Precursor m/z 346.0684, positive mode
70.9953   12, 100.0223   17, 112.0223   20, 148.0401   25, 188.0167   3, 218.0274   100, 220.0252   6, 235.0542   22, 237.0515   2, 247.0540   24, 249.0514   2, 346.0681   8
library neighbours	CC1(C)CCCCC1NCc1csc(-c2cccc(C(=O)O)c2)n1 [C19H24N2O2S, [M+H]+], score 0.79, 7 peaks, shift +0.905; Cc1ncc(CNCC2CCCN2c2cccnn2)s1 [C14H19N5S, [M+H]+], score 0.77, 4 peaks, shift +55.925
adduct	[M+H]+
neutral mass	345.0606
formula	C16H15N3O2S2
smiles	c1(CCNCc2csc(-c3ccc4c(c3)OCO4)n2)nccs1
instrument	Bruker timsTOF Pro 2
collision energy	20/40/60 eV combined
ccs	182.8
